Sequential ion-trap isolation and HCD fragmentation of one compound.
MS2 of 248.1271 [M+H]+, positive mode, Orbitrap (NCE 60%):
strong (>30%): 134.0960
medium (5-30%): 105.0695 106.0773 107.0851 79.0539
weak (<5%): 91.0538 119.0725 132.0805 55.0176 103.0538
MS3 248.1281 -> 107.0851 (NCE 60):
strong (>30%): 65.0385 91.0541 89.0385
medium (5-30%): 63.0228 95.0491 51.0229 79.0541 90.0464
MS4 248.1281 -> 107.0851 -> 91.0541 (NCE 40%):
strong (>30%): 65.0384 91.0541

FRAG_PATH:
C14H18NO3+ -(C6H7NO3)-> C8H11+ -(CH4)-> C7H7+
FORMULA	C14H17NO3
SMILES	C1(=O)CCC(C(=O)O)CN1c1ccc(C)c(C)c1
